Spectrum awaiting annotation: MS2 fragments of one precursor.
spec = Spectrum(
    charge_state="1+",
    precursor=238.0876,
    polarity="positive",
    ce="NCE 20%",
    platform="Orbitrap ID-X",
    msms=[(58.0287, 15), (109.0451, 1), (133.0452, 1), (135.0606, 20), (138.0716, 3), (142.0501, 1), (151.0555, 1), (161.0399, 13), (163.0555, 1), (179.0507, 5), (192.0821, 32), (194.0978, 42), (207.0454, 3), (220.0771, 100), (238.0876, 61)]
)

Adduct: [M+H]+
Formula: C12H12FNO3
Smiles: C(=O)(O)C1CC(=O)N(C)C1c1ccc(F)cc1
